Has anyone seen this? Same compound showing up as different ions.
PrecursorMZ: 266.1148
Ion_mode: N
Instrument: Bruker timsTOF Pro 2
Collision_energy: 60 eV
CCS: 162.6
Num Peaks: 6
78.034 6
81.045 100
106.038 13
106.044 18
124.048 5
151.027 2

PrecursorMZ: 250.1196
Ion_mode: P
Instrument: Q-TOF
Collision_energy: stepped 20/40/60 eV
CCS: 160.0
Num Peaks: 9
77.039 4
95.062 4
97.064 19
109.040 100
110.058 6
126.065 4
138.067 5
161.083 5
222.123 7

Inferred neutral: 267.1221 from 266.1148 as [M-H]-; 267.1229 from 250.1196 as [M+H-H2O]+
Give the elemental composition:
C12H17N3O4
Can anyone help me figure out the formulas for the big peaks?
from the [M-H]- precursor, 81.045 C4H5N2-; 78.034 C5H4N-
Putative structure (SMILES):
C1CC(CNC(=O)c2cc(C)[nH]n2)(C(=O)O)CCO1
Which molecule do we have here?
4-{[(5-methyl-1H-pyrazol-3-yl)formamido]methyl}oxane-4-carboxylic acid
